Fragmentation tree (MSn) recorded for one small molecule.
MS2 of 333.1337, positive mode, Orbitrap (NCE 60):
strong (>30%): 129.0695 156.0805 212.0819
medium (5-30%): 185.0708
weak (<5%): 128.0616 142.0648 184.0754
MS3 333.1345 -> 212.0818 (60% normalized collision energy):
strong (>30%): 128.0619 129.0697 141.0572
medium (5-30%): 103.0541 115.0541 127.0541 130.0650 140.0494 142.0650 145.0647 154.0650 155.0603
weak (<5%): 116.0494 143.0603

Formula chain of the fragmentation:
C19H17N4O2+ -(C7H7NO)-> C12H10N3O+
1. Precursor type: [M+H]+
2. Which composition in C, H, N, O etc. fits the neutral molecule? C19H16N4O2
3. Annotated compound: 2-{8-METHYL-3-OXO-2H,3H,5H-PYRAZOLO[4,3-C]QUINOLIN-2-YL}-N-PHENYLACETAMIDE
4. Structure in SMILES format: Cc1ccc2ncc3c(=O)n(CC(=O)Nc4ccccc4)[nH]c3c2c1
